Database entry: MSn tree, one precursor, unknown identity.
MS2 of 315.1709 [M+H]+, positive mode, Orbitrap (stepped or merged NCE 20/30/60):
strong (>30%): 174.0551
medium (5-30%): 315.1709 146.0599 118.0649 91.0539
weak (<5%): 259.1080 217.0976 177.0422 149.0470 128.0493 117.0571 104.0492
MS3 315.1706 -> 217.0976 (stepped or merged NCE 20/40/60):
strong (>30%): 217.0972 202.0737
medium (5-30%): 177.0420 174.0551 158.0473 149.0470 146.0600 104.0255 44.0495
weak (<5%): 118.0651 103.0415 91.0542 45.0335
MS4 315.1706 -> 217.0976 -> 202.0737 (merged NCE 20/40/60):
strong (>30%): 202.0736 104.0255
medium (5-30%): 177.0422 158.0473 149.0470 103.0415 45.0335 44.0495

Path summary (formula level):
C18H23N2O3+ -(C6H10O)-> C12H13N2O2+ -(CH3)-> C11H10N2O2+
Question: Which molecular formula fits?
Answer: C18H22N2O3
Question: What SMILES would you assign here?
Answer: COc1c(C(=O)N2CCOCC2CC2CC2)[nH]c2ccccc12
